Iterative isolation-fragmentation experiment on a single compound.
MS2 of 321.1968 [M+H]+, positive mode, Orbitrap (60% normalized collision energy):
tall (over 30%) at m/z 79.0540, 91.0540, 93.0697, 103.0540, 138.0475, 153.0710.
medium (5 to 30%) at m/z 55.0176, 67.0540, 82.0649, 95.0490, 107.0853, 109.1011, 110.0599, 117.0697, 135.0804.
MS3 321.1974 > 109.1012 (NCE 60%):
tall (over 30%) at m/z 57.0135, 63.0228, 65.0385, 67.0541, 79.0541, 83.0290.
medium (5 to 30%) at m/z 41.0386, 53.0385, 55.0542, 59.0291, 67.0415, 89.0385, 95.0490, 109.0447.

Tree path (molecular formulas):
C18H26FN2O2+ -(C10H13FN2O2)-> C8H13+
FORMULA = C18H25FN2O2
SMILES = C1C(C(=O)NCCc2cc(F)ccc2OC)C12CCC(N)CC2
